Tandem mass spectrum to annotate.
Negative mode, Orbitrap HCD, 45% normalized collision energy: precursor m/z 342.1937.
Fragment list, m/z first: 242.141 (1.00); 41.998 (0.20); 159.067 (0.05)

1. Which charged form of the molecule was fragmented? [M-H]-
2. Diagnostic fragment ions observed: 41.998 = cyanate
3. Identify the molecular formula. C18H25N5O2
4. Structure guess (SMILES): CC(C)(C)OC(=O)N1CCCN(c2cc(-c3ccncc3)[nH]n2)CC1
